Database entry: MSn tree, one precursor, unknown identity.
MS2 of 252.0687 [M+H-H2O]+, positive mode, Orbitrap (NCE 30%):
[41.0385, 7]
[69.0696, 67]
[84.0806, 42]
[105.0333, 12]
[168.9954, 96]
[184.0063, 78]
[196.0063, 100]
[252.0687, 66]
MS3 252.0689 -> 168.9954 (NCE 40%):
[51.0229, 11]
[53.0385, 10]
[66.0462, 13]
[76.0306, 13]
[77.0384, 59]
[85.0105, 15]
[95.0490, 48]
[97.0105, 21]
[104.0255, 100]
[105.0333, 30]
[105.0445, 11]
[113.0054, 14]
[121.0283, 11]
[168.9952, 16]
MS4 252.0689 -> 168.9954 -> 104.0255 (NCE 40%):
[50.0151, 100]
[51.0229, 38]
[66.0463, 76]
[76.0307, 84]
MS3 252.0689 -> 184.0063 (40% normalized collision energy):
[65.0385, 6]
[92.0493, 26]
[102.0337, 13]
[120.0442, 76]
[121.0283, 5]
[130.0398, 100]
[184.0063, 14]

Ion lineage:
C12H14NO3S+ -(C5H9N)-> C7H5O3S+ -(HO2S)-> C7H4O+
C12H14NO3S+ -(C5H8)-> C7H6NO3S+
FORMULA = C12H15NO4S
SMILES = O=C(O)c1ccccc1S(=O)(=O)N1CCCCC1
